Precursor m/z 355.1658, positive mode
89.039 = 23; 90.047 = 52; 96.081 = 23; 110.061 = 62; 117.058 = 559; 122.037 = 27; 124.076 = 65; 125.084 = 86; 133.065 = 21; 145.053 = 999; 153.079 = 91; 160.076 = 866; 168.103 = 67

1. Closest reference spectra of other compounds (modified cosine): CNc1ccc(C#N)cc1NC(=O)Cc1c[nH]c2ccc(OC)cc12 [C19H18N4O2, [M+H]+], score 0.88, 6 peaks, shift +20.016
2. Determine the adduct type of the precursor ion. [M+H]+
3. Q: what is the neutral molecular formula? C20H22N2O4
4. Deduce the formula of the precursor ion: C20H23N2O4+
5. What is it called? N-(3,5-dimethoxyphenyl)-2-(5-methoxy-1H-indol-3-yl)-N-methylacetamide
6. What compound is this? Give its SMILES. COc1cc(OC)cc(N(C)C(=O)Cc2c[nH]c3ccc(OC)cc23)c1
7. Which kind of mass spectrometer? Bruker timsTOF Pro 2
8. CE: 60 eV
9. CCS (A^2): 188.4
